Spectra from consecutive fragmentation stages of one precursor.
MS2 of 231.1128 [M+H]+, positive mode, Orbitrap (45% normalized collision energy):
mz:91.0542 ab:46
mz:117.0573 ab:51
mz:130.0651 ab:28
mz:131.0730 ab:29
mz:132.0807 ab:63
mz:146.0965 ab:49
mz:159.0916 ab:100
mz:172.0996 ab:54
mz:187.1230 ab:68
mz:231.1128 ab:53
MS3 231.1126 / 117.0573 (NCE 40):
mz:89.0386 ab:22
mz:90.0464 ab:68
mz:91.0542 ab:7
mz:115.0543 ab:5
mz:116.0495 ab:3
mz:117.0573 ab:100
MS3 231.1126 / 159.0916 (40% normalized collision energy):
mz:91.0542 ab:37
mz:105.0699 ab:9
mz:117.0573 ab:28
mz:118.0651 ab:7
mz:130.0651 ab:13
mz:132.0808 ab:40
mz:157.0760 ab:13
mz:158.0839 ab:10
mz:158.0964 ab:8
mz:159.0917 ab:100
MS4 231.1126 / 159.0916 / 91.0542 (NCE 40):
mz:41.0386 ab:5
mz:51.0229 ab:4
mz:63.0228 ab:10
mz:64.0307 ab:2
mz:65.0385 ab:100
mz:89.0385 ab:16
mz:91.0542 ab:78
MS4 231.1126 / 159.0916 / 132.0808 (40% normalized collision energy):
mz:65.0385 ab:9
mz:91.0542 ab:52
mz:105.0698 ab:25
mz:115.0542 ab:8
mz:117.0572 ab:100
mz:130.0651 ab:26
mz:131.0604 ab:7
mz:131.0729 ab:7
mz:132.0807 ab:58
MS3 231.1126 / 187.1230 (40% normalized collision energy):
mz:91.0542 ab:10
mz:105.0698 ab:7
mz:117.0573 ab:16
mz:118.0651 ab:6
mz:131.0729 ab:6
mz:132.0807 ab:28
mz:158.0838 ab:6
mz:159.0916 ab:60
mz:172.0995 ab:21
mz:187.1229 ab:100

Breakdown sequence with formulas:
C13H15N2O2+, minus C3H4O2 gives C10H11N2+, minus C3H4N2 gives C7H7+
C13H15N2O2+, minus C3H4O2 gives C10H11N2+, minus CHN gives C9H10N+
C13H15N2O2+, minus CO2 gives C12H15N2+
Q: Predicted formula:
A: C13H14N2O2
Q: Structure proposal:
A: CCc1c(C(=O)O)cnn1-c1cccc(C)c1
